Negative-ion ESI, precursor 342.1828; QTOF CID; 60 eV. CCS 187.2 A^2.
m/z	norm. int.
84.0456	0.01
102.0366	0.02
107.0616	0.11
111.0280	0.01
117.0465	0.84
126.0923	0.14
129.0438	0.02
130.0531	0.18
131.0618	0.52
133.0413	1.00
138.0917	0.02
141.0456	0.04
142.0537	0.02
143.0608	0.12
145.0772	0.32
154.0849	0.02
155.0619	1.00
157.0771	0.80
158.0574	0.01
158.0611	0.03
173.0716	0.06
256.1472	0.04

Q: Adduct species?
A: [M-H]-
Q: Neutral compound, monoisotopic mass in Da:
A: 343.1896
Q: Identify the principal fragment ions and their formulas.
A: 155.0619 C10H7N2-; 133.0413 C7H5N2O-; 117.0465 C7H5N2-
Q: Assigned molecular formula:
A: C19H25N3O3
Q: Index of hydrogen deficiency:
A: 9
Q: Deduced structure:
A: CC(C)CN1CC(C(=O)Nc2ccccc2N2CCCC2=O)CC1=O
